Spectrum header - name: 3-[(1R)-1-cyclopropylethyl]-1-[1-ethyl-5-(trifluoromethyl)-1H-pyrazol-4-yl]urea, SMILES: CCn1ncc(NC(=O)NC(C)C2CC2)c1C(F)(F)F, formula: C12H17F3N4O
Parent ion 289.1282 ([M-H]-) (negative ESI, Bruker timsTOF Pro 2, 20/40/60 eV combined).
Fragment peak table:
91.031 12
111.037 11
131.043 3
149.020 3
178.060 100
221.081 7
289.130 8
CCS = 176.3
